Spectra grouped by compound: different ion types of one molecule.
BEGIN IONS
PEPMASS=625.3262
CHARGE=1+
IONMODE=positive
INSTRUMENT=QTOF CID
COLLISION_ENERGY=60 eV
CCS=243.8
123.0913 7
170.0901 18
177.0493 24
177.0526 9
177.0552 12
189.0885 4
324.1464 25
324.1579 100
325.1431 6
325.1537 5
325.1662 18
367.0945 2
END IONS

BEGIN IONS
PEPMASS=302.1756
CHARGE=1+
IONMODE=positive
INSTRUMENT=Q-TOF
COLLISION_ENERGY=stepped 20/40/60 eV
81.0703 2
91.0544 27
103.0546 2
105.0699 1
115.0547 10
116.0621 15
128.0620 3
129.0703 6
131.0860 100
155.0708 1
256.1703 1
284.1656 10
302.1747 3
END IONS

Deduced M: 301.1685 from 625.3262 as [2M+Na]+, 301.1683 from 302.1756 as [M+H]+.
1. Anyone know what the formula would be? C18H23NO3
2. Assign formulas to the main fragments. from the [2M+Na]+ precursor, 324.1579 C18H23NNaO3+; 177.0526 C8H10NaO3+
3. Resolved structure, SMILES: O=C(O)C1CCCC(C(=O)NCc2ccc(C3CC3)cc2)C1
